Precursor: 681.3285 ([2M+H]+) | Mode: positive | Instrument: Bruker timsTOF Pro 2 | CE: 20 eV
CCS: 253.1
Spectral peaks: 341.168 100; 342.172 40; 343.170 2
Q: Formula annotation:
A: C17H22F2N2O3
Q: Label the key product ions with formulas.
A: 341.168 C17H23F2N2O3+
